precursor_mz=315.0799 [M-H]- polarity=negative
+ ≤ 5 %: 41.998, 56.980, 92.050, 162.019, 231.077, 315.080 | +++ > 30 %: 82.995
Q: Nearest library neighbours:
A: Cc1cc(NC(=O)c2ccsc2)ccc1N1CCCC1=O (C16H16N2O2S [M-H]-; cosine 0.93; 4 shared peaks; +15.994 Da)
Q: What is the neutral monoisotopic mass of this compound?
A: 316.0882
Q: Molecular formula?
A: C16H16N2O3S
Q: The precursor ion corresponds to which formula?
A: C16H15N2O3S-
Q: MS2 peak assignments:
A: 82.995 C4H3S-
Q: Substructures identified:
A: amide; benzene ring; morpholine; thiophene
Q: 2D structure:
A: O=C(Nc1ccc(C(=O)N2CCOCC2)cc1)c1cccs1
Q: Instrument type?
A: Orbitrap ID-X
Q: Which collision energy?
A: 45% (normalized)
